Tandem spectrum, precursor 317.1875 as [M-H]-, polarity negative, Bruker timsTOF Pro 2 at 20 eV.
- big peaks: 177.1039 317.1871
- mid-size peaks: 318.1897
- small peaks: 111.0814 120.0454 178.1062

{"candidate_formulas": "C18H26N2O3 (+1.4 ppm), C16H31O4P (-3.8 ppm), C11H23FN8O2 (+6.2 ppm), C18H29ClF2 (+6.9 ppm), C16H25F3N2O (+9.0 ppm); 17 CHNOPSFCl formulas within 10 ppm", "formula": "C18H26N2O3", "fragments": "177.1039 C10H13N2O-; 111.0814 C7H11O-", "smiles": "O=C(C(O)C1CCCCC1)N1CCN(c2cccc(O)c2)CC1", "name": "2-cyclohexyl-2-hydroxy-1-[4-(3-hydroxyphenyl)piperazin-1-yl]ethan-1-one"}
